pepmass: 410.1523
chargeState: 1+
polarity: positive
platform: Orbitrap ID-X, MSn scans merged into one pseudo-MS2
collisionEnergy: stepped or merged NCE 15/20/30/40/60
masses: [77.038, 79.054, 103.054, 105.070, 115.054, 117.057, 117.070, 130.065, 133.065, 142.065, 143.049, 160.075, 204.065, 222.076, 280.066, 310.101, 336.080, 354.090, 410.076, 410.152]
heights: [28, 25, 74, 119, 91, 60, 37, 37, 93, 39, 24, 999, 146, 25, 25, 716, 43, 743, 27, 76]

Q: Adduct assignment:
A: [M+H]+
Q: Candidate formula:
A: C22H23N3O3S
Q: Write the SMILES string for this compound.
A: CC(C)(C)OC(=O)N1CCc2cccc(C(=O)Nc3nc4ccccc4s3)c2C1
